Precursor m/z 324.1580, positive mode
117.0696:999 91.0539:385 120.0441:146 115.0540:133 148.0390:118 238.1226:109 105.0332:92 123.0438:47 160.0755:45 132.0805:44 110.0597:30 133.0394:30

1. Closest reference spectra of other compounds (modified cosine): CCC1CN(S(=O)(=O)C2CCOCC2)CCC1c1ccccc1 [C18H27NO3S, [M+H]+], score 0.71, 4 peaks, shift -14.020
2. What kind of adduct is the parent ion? [M+H]+
3. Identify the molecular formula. C20H21NO3
4. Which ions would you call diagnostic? 91.0539 = benzyl/tropylium
5. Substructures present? amide; benzene ring
6. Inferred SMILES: c1ccccc1C1(C(=O)Nc2cccc(C3OCCCO3)c2)CC1
7. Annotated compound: N-[3-(1,3-dioxan-2-yl)phenyl]-1-phenylcyclopropanecarboxamide
8. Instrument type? Orbitrap ID-X
9. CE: NCE 60%
